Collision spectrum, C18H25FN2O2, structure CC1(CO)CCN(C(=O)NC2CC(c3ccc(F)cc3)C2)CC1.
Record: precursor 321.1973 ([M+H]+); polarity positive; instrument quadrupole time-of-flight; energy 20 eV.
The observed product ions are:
112.1128;49 C7H14N+, 130.1234;999 C7H16NO+, 156.1027;111 C8H14NO2+, 321.1976;641 C18H26FN2O2+
Collision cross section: 186.4
